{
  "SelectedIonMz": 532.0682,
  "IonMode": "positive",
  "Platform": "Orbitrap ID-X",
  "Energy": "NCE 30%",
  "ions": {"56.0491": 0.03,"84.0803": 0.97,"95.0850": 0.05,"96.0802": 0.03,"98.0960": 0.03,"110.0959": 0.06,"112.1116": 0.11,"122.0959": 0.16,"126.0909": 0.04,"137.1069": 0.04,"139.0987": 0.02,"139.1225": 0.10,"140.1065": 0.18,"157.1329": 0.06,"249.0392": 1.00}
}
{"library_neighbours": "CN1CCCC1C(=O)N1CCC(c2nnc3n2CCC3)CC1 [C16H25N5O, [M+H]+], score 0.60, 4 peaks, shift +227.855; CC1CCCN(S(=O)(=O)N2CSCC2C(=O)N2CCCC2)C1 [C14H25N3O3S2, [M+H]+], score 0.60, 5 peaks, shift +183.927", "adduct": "[M+H]+", "formula": "C21H21F3IN3O2", "diagnostic_ions": "84.0803 = tetrahydropyridinium (piperidine type)", "rdbe": "11", "smiles": "O=C(c1ccc(F)c(F)c1Nc1ccc(I)cc1F)N1CC(O)(C2CCCCN2)C1", "name": "Cobimetinib"}
